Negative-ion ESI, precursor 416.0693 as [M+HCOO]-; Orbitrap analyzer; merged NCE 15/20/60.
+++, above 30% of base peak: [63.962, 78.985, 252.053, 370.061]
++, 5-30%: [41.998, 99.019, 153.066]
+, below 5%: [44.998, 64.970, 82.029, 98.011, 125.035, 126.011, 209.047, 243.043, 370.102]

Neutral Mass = 371.0707
Precursor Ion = C16H19ClN3O6S-
Fragments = 41.998 CNO-
Diagnostic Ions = 41.998 = cyanate
Formula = C15H18ClN3O4S
Smiles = N1(CC(=O)NC2CCS(=O)(=O)C2)CCN(c2cccc(Cl)c2)C1=O
